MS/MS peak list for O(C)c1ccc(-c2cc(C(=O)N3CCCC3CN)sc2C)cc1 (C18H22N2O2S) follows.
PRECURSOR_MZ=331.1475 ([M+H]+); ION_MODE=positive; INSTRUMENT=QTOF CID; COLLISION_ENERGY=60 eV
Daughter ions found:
{"mass_to_charge": [131.050,144.058,146.073,159.081,160.035,171.027,188.030,231.048],
 "intensity": [28.4,17.4,85.2,100.0,22.5,15.5,40.7,39.8]}
